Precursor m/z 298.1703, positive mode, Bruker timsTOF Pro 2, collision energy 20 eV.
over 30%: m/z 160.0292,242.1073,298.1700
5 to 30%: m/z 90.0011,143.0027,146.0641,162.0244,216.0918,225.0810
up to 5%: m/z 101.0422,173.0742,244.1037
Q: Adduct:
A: [M+H]+
Q: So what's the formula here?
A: C13H23N5OS
Q: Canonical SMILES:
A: CC(C)(C)NC(=O)CSc1nnnn1C1CCCCC1
